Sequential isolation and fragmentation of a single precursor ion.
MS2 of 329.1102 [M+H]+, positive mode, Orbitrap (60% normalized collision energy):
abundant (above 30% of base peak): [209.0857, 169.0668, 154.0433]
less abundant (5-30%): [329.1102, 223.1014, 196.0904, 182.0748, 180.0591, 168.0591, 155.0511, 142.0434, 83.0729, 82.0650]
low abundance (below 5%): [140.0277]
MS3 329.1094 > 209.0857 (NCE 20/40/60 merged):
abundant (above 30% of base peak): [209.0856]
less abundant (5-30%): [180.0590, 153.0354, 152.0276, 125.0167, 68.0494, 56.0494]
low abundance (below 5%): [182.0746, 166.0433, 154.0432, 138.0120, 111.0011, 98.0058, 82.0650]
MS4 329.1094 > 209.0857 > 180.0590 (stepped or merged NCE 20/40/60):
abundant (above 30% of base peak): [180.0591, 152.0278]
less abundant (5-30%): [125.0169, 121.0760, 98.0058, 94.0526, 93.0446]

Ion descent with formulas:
C13H21N4O2S2+ -(C4H8O2S)-> C9H13N4S+ -(CH3N)-> C8H10N3S+
formula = C13H20N4O2S2
smiles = CSc1nccc(N2CCCN(S(=O)(=O)C3CC3)CC2)n1
name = 1-(cyclopropanesulfonyl)-4-[2-(methylsulfanyl)pyrimidin-4-yl]-1,4-diazepane
